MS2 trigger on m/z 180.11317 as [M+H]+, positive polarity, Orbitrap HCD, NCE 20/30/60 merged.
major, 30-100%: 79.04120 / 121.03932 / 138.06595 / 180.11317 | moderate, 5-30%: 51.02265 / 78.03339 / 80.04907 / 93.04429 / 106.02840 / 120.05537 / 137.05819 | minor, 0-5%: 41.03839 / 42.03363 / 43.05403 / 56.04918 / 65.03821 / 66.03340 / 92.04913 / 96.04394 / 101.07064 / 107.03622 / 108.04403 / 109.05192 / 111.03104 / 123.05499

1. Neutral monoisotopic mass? 179.1059
2. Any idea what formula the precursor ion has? C9H14N3O+
3. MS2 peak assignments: 138.06595 C6H8N3O+; 121.03932 C6H5N2O+; 79.04120 C5H5N+
4. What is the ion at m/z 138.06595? C6H8N3O+
5. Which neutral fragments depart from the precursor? C3H6 (propene) to 138.06595
6. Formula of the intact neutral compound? C9H13N3O
7. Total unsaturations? 5
8. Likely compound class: Pyridines and derivatives / Pyridinecarboxylic acids and derivatives
9. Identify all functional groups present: amide; pyridine
10. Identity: iproniazid
11. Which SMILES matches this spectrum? CC(C)NNC(=O)c1ccncc1
